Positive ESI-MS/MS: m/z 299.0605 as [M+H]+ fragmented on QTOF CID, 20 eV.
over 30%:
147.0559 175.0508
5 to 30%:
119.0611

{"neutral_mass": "298.0524", "candidate_formulas": "C14H10N4O2S (+2.6 ppm), C10H15FO7S (+3.3 ppm), C10H18O6S2 (-4.2 ppm), C11H14ClF3N2S (+4.7 ppm); 63 CHNOPSFCl formulas within 10 ppm", "formula": "C14H10N4O2S", "fragments": "175.0508 C9H7N2O2+; 147.0559 C8H7N2O+; 119.0611 C7H7N2+", "smiles": "Cc1ccn(Cc2nc(-c3ccsc3)no2)c(=O)c1C#N"}
